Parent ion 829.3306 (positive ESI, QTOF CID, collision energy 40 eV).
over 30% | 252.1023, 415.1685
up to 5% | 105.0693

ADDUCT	[2M+H]+
NEUTRAL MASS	414.1613
FORMULA	C22H26N2O4S
PRECURSOR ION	C44H53N4O8S2+
FRAGMENTS	415.1685 C22H27N2O4S+; 252.1023 C16H14NO2+
SMILES	c1(C(=O)N2CCCC(S(C)(=O)=O)C2)ccc(C(=O)NCc2cccc(C)c2)cc1
